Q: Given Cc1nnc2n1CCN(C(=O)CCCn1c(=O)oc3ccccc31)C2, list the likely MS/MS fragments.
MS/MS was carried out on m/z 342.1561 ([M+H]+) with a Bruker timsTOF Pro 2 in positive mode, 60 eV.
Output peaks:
S [>30%]: [77.039 [C6H5+]	96.056 [C4H6N3+]	139.098 [C6H11N4+]	148.040 [C8H6NO2+]]
M [5-30%]: [84.056 [C3H6N3+]	104.050 [C7H6N+]	115.054	117.057 [C8H7N+]	132.045 [C8H6NO+]	136.040 [C7H6NO2+]	137.083 [C6H9N4+]	160.076 [C10H10NO+]	176.072 [C10H10NO2+]]
W [<5%]: [80.050 [C5H6N+]	93.034 [C6H5O+]	110.072 [C5H8N3+]	122.071 [C6H8N3+]	131.073 [C9H9N+]]
CCS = 173.4
